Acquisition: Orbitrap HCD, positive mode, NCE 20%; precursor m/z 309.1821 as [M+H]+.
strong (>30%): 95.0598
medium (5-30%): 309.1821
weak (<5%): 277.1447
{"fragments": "95.0598 C5H7N2+", "formula": "C17H20N6", "groups": "tertiary amine, nitrile, pyridine, pyrrolidine, pyrazole", "name": "6-{1-[(1-methyl-1H-pyrazol-4-yl)methyl]-octahydropyrrolo[2,3-c]pyrrol-5-yl}pyridine-3-carbonitrile", "smiles": "Cn1cc(CN2CCC3CN(c4ccc(C#N)cn4)CC32)cn1"}
